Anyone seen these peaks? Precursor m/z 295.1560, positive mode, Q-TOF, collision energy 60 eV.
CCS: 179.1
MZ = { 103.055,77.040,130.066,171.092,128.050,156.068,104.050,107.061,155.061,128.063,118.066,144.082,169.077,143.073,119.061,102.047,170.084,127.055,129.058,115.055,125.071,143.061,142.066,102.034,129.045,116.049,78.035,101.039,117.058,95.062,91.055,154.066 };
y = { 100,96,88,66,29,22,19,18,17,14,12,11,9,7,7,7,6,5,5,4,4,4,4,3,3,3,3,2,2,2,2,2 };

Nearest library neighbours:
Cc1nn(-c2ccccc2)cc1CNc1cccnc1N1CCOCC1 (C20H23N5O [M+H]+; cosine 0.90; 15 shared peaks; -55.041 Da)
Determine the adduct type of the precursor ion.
[M+H]+
Assigned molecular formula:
C17H18N4O
What's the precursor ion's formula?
C17H19N4O+
Fragment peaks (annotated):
171.092 C11H11N2+; 128.050 C9H6N+; 77.040 C6H5+
Characteristic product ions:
77.040 = phenyl
Calc. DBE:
11
Candidate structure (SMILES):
Cc1nn(-c2ccccc2)cc1CNc1cnccc1CO
